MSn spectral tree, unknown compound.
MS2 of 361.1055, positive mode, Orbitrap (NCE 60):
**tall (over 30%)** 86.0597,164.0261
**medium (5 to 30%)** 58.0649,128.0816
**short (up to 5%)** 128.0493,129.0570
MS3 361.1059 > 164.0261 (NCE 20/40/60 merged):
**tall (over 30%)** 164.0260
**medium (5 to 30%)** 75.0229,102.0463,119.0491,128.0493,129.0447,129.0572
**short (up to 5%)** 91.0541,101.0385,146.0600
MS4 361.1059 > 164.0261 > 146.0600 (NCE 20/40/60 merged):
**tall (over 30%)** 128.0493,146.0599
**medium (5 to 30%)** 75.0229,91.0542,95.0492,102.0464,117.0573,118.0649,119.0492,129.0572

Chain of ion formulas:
C17H18ClN4O3+ -(C8H11N3O3)-> C9H7ClN+
What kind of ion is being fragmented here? [M+H]+. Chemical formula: C17H17ClN4O3. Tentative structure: Cc1nc(C2CN(C(=O)Cc3c[nH]c4ccc(Cl)cc34)CCO2)no1.
